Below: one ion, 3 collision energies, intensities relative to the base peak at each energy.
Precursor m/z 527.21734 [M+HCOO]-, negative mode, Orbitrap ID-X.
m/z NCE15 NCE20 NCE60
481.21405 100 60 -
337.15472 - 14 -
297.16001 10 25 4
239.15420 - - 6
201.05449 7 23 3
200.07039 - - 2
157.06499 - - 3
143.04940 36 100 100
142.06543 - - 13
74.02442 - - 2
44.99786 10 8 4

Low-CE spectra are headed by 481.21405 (C30H29N2O4-); high-CE spectra are headed by 143.04940 (C10H7O-).
Fragments	481.21405 C30H29N2O4-, 337.15472 C20H21N2O3-, 297.16001 C18H21N2O2-, 143.04940 C10H7O-
Formula	C30H30N2O4
Smiles	O=C(COc1ccc2ccccc2c1)NC1CCCCC1NC(=O)COc1ccc2ccccc2c1
Name	2-(2-naphthyloxy)-N-(2-{[(2-naphthyloxy)acetyl]amino}cyclohexyl)acetamide
